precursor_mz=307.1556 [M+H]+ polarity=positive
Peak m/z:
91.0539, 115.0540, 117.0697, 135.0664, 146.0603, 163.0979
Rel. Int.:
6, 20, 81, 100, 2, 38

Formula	C18H18N4O
Smiles	CCn1c(NC(=O)C2Cc3ccccc3C2)nc2cccnc21
Instrument	Orbitrap ID-X
Collision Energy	NCE 60%
